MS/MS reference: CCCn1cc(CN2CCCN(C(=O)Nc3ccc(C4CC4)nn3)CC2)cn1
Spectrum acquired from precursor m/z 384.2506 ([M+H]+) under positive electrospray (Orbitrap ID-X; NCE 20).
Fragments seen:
123.092 : 36% = C7H11N2+
162.066 : 18% = C8H8N3O+
223.192 : 100% = C12H23N4+
284.151 : 5%
